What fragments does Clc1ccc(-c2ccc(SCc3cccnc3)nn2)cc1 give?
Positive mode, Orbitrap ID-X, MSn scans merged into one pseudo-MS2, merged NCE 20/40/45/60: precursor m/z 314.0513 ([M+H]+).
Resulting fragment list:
mass & Relative \\
53.0385 & 38 \\
65.0385 & 298 \\
80.0493 & 135 \\
92.0493 & 428 \\
93.0571 & 142 \\
116.0494 & 64 \\
117.0569 & 113 \\
124.0213 & 285 \\
134.0600 & 27 \\
142.0525 & 34 \\
143.0603 & 168 \\
156.0680 & 52 \\
168.0560 & 53 \\
191.0370 & 150 \\
222.0015 & 38 \\
244.0869 & 98 \\
245.0947 & 53 \\
280.0638 & 738 \\
281.0715 & 97 \\
314.0513 & 999 \\
